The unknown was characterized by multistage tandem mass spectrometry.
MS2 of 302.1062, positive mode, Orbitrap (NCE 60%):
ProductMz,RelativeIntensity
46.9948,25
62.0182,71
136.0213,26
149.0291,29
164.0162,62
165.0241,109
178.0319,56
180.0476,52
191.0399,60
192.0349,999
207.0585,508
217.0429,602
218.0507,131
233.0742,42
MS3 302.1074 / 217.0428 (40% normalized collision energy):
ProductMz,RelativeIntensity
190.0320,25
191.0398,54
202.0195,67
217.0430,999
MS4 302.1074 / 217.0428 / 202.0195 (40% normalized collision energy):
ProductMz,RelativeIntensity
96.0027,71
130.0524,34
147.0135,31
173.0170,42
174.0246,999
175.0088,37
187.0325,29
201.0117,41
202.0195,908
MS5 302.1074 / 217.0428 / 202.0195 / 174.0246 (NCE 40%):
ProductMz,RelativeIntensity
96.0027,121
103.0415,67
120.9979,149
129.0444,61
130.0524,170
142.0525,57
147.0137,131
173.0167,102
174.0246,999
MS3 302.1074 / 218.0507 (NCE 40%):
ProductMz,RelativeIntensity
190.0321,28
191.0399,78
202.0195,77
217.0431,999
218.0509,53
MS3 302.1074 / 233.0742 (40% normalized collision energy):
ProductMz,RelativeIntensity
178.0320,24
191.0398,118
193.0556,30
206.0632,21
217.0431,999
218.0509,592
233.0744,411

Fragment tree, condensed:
C14H16N5OS+, minus C3H7N3 gives C11H9N2OS+, minus CH3 gives C10H6N2OS+, minus CO gives C9H6N2S+
C14H16N5OS+, minus C2H3N3 gives C12H13N2OS+
ADDUCT	[M+H]+
FORMULA	C14H15N5OS
SMILES	c1(C)ccc(OC)c2nc(N3CC(n4nccn4)C3)sc12
NAME	4-methoxy-7-methyl-2-[3-(2H-1,2,3-triazol-2-yl)azetidin-1-yl]-1,3-benzothiazole
